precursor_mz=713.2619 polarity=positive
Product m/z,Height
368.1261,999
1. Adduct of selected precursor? [2M+Na]+
2. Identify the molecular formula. C14H23N3O5S
3. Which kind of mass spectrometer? Bruker timsTOF Pro 2
4. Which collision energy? 20/40/60 eV combined
5. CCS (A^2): 272.8
